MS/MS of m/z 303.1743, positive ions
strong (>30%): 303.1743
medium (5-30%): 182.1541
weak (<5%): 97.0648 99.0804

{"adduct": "[M+H]+", "formula": "C14H26N2O3S", "name": "N-{1-[(oxan-4-yl)methyl]piperidin-4-yl}cyclopropanesulfonamide", "smiles": "O=S(=O)(NC1CCN(CC2CCOCC2)CC1)C1CC1", "instrument": "Orbitrap ID-X", "collision_energy": "NCE 20"}
